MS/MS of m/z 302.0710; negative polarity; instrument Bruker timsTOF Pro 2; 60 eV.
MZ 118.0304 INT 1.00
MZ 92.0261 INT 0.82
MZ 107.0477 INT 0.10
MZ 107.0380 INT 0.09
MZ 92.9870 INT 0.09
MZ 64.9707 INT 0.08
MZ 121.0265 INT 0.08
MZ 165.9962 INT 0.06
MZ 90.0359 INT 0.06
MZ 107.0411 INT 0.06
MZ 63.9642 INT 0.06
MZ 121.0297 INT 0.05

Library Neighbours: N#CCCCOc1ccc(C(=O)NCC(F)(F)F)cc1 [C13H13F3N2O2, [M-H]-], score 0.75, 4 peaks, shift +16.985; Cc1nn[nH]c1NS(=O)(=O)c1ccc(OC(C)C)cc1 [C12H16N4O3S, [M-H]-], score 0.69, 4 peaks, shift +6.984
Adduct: [M-H]-
Neutral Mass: 303.0777
Formula: C12H17NO6S
Smiles: COc1cccc(OC)c1S(=O)(=O)N(C)CCC(=O)O
